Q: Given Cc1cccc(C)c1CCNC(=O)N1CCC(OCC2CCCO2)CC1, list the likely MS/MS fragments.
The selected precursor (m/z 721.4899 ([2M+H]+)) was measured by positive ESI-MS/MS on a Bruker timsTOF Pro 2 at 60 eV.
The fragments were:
M/Z:
259.181, 212.131, 186.150, 168.139, 133.102, 128.071, 112.075, 110.060, 85.065, 84.081
rel. int.:
65, 24, 37, 8, 10, 6, 4, 37, 23, 100
